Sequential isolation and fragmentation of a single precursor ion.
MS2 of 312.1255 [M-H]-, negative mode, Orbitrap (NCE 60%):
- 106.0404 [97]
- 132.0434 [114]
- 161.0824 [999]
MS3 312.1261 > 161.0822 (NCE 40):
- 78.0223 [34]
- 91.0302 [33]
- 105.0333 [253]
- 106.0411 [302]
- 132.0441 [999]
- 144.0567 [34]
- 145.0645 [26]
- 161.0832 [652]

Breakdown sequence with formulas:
C16H15FN5O- -(C8H6FNO)-> C8H9N4-
Candidate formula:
C16H16FN5O
Best-matching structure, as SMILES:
CCc1nc2c(NC(=O)NCc3ccc(F)cc3)cccn2n1
Known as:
3-{2-ETHYL-[1,2,4]TRIAZOLO[1,5-A]PYRIDIN-8-YL}-1-[(4-FLUOROPHENYL)METHYL]UREA
